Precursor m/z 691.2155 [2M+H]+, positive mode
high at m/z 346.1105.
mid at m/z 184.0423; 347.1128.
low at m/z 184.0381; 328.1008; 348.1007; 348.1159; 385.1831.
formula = C18H19NO4S
groups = carboxylic acid, amide, benzene ring
smiles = CCC(NC(=O)c1ccc(S(C)=O)cc1)(C(=O)O)c1ccccc1
instrument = Bruker timsTOF Pro 2
collision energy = 20 eV
ccs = 256.3
